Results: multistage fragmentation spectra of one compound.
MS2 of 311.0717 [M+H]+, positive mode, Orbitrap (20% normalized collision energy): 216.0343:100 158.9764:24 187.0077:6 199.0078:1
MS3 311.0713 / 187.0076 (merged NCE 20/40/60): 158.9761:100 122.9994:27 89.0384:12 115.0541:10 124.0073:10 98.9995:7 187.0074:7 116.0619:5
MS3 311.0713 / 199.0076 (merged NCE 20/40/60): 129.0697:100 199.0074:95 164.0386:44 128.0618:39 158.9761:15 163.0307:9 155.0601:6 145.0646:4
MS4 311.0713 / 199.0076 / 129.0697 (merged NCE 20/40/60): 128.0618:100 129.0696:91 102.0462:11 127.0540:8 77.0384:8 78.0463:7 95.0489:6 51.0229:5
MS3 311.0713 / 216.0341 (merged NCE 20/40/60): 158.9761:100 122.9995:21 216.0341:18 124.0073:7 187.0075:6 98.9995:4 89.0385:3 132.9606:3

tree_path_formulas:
C15H17Cl2N2O+, minus C6H8N2O gives C9H9Cl2+
C15H17Cl2N2O+, minus C5H8N2O gives C10H9Cl2+
C15H17Cl2N2O+, minus C5H5NO gives C10H12Cl2N+
Question: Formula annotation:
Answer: C15H16Cl2N2O
Question: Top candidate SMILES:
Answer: c1(Cl)ccc(CNCC(C)Oc2ccccn2)cc1Cl
